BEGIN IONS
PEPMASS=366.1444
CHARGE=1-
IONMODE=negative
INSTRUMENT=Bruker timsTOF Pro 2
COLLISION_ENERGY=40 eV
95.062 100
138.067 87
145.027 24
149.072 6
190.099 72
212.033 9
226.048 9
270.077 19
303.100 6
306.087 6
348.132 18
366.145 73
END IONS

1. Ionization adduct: [M-H]-
2. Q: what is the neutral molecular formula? C18H20F3N3O2
3. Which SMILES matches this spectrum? Cc1[nH]nc(C(=O)NC2(c3cccc(C(F)(F)F)c3)CCOCC2)c1C
